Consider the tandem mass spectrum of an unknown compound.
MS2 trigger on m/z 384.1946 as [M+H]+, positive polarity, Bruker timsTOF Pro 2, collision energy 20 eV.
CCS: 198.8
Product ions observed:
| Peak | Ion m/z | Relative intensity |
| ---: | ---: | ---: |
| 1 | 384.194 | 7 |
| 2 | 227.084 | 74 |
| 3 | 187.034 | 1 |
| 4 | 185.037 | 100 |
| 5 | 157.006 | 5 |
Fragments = 227.084 C12H16ClO2+, 185.037 C9H10ClO2+
Formula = C20H30ClNO4
Rdbe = 6
Smiles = CCCOc1c(Cl)cc(CN2CCOC3(CCOCC3)C2)cc1OCC
